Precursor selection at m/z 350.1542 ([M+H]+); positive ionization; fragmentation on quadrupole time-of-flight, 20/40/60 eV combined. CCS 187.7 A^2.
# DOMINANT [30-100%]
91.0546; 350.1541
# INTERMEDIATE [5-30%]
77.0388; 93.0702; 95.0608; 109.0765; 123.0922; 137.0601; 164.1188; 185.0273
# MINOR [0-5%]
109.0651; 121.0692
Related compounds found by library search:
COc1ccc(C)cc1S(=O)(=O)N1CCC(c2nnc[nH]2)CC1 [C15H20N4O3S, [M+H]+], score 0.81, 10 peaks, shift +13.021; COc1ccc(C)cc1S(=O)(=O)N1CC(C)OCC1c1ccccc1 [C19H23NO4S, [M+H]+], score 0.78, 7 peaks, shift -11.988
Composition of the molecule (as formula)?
C17H23N3O3S
Write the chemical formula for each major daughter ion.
185.0273 C8H9O3S+; 123.0922 C7H11N2+; 109.0765 C6H9N2+; 93.0702 C7H9+; 91.0546 C7H7+
Structure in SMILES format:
COc1ccc(C)cc1S(=O)(=O)N1CCC(c2ccnn2C)CC1
